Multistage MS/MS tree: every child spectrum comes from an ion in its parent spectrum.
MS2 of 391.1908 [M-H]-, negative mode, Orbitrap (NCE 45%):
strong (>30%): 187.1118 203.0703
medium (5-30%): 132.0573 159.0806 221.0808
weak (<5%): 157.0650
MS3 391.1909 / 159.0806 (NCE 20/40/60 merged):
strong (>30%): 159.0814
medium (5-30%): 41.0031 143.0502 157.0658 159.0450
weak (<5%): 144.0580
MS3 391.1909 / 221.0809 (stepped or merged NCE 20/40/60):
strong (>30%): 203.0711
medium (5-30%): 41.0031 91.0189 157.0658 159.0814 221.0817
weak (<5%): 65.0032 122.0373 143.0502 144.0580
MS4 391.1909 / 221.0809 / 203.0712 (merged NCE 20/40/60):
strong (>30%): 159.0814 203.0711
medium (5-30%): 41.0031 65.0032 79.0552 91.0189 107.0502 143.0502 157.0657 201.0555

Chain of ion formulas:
C25H27O4-, minus C14H16O3 gives C11H11O-
formula: C25H28O4
class: Flavonoids
smiles: CC(C)=CCc1cc(C2CC(=O)c3ccc(O)c(CC=C(C)C)c3O2)ccc1O
name: Glabrol
